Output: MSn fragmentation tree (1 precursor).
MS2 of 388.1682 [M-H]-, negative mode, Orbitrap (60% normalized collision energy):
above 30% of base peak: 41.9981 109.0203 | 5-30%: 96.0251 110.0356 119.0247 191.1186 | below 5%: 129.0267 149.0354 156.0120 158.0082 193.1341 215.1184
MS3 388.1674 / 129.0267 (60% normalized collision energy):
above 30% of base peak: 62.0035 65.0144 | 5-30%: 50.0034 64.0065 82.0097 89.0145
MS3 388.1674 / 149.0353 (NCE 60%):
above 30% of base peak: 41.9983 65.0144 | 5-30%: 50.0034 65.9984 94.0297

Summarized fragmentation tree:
C17H24F2N3O5-, minus C12H21NO5 gives C5H3F2N2-
C17H24F2N3O5-, minus C10H19F2NO3 gives C7H5N2O2-
1. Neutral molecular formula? C17H25F2N3O5
2. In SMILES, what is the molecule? CCCC(CCC)C(=O)Nc1ccn(C2OC(CO)C(O)C2(F)F)c(=O)n1
